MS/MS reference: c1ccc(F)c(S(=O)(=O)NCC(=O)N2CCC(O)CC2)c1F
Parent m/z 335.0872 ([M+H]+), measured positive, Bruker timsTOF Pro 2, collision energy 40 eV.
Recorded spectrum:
BIG PEAKS (above 30% of base peak) at m/z 84.081 176.982.
MID-SIZE PEAKS (5-30%) at m/z 102.092 113.020 129.015 178.979 206.009.
SMALL PEAKS (below 5%) at m/z 141.026.
